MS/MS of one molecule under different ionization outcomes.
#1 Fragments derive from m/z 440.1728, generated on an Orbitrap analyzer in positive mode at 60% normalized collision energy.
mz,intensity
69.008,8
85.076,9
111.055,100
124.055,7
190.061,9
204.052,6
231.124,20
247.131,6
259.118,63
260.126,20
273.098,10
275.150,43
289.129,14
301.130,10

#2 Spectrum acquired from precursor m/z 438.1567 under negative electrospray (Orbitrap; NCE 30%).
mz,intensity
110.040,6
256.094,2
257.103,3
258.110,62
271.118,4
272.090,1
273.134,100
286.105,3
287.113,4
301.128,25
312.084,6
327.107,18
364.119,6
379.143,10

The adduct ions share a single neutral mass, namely 439.1655 from 440.1728 as [M+H]+, 439.1640 from 438.1567 as [M-H]-.
formula: C22H22FN5O4
fragments: from the [M+H]+ precursor, 289.129 C14H17N4O3+; 275.150 C14H19N4O2+; 273.098 C13H13N4O3+; 259.118 C13H15N4O2+; 231.124 C12H15N4O+
smiles: CCCc1nc2c3cc(OC)c(OC)cc3n(CC(=O)Nc3ccc(F)cc3)c(=O)n2n1
